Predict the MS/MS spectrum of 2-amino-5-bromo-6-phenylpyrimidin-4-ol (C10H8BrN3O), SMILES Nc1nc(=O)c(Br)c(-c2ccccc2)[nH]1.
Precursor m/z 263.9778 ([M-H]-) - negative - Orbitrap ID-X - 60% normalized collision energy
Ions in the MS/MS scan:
5-30%: m/z 41.0141,141.0454 [C9H5N2-]
above 30% of base peak: m/z 78.9184 [Br-]
